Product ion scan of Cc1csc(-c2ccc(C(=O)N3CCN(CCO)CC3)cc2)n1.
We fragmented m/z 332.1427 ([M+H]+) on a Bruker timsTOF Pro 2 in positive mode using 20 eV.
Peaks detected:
113.1078 = 0.08 = C6H13N2+
202.0327 = 1.00 = C11H8NOS+
245.0746 = 0.02 = C13H13N2OS+
246.0587 = 0.06
289.1006 = 0.03 = C15H17N2O2S+
332.1427 = 0.73 = C17H22N3O2S+
